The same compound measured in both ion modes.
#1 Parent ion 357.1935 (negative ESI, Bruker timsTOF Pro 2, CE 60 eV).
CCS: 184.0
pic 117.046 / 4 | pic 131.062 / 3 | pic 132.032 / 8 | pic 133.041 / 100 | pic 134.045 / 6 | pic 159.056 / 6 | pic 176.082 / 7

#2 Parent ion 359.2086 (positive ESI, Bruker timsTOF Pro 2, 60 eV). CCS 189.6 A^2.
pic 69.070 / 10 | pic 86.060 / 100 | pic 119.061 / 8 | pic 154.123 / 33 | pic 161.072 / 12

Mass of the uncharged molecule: 358.2008 from 357.1935 as [M-H]-, 358.2013 from 359.2086 as [M+H]+.
Identify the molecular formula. C19H26N4O3. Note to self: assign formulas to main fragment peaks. from the [M-H]- precursor, 176.082 C9H10N3O-, 159.056 C9H7N2O-, 133.041 C7H5N2O-, 132.032 C7H4N2O-, 117.046 C7H5N2-. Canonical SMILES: O=C(NCCn1c(=O)[nH]c2ccccc21)C1COCCN1CC1CCC1.
